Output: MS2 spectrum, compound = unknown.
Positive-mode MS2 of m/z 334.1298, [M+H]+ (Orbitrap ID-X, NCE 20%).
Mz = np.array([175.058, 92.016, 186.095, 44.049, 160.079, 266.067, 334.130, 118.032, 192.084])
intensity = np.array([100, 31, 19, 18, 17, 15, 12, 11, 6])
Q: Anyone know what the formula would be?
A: C18H23NOS2
Q: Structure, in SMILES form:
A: CC(Cc1csc2ccccc12)NC(=O)CSC1CCCC1
